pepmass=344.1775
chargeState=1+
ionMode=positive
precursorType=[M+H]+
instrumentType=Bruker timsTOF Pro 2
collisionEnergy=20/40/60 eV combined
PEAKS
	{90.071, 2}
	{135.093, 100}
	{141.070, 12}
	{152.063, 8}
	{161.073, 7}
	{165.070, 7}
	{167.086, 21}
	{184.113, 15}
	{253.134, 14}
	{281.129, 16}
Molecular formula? C19H22FN3O2. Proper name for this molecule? N-(2-fluoroethyl)-2-({[(1R,2S)-2-(naphthalen-2-yl)cyclopropyl]carbamoyl}amino)propanamide. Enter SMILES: CC(NC(=O)NC1CC1c1ccc2ccccc2c1)C(=O)NCCF.
